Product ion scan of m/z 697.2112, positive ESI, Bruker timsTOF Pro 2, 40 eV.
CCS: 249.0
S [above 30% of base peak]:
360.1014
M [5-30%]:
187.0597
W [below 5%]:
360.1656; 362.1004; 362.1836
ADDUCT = [2M+Na]+
NEUTRAL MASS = 337.1106
FORMULA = C15H17ClFN5O
